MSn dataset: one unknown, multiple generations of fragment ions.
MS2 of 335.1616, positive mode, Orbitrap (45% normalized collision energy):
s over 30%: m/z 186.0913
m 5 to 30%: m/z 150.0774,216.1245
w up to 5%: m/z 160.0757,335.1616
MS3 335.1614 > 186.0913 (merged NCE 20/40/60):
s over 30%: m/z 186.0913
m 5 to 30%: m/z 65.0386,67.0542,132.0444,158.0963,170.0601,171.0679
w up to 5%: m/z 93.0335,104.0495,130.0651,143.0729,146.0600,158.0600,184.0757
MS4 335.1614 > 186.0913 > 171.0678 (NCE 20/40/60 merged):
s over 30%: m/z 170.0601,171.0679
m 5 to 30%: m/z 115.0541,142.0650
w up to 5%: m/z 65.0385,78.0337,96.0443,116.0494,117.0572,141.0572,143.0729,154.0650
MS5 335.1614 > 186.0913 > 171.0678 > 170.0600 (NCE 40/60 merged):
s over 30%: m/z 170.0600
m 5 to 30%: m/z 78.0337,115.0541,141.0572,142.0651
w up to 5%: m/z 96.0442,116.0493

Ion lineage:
C18H19N6O+ -(C6H7N5)-> C12H12NO+ -(CH3)-> C11H9NO+ -(H)-> C11H8NO+
ADDUCT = [M+H]+
FORMULA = C18H18N6O
SMILES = Cc1nnc2c(N3CCCC(c4nc5ccccc5o4)C3)nccn12
